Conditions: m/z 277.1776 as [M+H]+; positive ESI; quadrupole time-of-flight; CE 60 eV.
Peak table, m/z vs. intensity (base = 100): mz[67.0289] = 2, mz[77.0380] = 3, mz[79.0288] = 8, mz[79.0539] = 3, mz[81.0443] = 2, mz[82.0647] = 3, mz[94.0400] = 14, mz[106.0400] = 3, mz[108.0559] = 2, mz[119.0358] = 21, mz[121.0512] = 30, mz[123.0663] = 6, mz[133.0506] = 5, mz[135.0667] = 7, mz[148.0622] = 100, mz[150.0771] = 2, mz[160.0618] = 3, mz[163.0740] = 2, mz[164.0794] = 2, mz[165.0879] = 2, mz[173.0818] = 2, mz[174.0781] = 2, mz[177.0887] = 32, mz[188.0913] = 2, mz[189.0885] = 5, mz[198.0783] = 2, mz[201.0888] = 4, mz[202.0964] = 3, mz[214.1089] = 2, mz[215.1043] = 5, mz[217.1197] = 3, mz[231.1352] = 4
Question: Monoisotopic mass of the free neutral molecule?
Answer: 276.1699
Question: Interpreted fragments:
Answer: 215.1043 C10H11N6+, 201.0888 C9H9N6+, 189.0885 C8H9N6+, 177.0887 C7H9N6+, 148.0622 C6H6N5+, 135.0667 C6H7N4+, 133.0506 C6H5N4+, 119.0358 C5H3N4+
Question: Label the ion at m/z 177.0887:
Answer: C7H9N6+
Question: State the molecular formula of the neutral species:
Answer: C13H20N6O
Question: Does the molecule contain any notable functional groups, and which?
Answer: methoxy, aniline nitrogen, pyrrolidine, pyrazole, pyrimidine
Question: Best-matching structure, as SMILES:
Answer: COCC1(C)CCN(c2nc(N)nc3c2cnn3C)C1
